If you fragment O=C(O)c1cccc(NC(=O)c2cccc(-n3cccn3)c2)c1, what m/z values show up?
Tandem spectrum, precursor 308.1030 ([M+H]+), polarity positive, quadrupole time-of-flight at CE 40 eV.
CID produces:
171.0563: 100 | 143.0611: 45 | 245.0752: 23 | 217.0769: 12 | 260.0827: 11 |
235.0863: 11 | 290.0933: 10 | 116.0503: 8
CCS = 164.7
